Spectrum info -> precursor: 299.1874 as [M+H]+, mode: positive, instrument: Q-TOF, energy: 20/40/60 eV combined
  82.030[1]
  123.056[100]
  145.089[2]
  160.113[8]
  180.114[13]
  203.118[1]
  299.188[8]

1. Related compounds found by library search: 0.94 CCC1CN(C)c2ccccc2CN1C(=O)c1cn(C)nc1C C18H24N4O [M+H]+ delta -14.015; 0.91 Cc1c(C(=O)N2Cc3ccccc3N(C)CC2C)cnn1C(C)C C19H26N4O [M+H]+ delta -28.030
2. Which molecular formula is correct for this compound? C17H22N4O
3. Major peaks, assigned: 180.114 C9H14N3O+; 160.113 C11H14N+; 123.056 C6H7N2O+
4. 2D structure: Cc1nn(C)cc1C(=O)N1Cc2ccccc2N(C)CC1C
5. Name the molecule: 4-(1,3-dimethyl-1H-pyrazole-4-carbonyl)-1,3-dimethyl-2,3,4,5-tetrahydro-1H-1,4-benzodiazepine
